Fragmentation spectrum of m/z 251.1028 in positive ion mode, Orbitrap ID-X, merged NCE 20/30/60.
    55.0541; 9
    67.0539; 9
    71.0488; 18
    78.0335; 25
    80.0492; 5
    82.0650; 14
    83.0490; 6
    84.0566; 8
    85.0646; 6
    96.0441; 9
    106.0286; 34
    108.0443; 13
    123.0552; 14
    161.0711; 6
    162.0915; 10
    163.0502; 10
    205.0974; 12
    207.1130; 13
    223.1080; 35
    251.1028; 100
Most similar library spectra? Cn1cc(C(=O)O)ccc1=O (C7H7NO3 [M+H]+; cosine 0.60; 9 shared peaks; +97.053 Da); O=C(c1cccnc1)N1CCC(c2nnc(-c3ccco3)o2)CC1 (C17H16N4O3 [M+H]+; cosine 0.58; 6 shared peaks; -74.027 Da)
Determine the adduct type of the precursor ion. [M+H]+
Which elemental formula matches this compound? C12H14N2O4
Write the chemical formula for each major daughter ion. 223.1080 C11H15N2O3+, 106.0286 C6H4NO+, 78.0335 C5H4N+
Rings/DBs: 7
Compound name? 4-{[(oxolan-2-yl)methyl]carbamoyl}pyridine-2-carboxylic acid
SMILES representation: c1c(C(=O)NCC2CCCO2)ccnc1C(=O)O
